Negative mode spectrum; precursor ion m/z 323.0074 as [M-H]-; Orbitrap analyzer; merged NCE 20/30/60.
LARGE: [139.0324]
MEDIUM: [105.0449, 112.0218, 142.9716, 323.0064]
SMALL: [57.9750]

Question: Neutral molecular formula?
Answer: C14H13ClN2OS2
Question: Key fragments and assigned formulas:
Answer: 142.9716 C6H4ClS-, 112.0218 C5H6NS-
Question: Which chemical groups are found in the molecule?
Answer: amide, thioether, benzene ring, thiazole, aryl chloride
Question: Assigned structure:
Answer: O=C(CSc1ccc(Cl)cc1)Nc1nc2c(s1)CCC2
